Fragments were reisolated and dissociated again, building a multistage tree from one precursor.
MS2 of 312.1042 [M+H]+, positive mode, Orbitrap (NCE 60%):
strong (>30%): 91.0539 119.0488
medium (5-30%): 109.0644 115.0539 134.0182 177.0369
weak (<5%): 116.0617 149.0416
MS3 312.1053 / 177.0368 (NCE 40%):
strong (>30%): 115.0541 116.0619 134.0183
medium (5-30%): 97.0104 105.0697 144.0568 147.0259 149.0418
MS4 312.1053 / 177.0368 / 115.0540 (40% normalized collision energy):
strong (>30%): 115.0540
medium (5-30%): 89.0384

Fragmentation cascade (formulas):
C18H18NO2S+, minus C8H9NO gives C10H9OS+, minus CH2OS gives C9H7+
{"formula": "C18H17NO2S", "smiles": "Cc1ccccc1C(=O)NCCc1ccc(-c2ccoc2)s1"}
